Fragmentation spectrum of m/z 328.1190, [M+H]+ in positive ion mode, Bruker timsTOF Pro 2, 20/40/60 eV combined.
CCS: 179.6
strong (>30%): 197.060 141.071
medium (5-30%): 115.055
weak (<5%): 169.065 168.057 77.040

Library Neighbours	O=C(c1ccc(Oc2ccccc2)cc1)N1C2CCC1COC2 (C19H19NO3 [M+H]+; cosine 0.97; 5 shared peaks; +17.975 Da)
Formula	C18H17NO5
Precursor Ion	C18H18NO5+
Smiles	c1ccccc1Oc1ccc(C(=O)N2CCOCC2C(=O)O)cc1
Name	4-(4-phenoxybenzoyl)morpholine-3-carboxylic acid
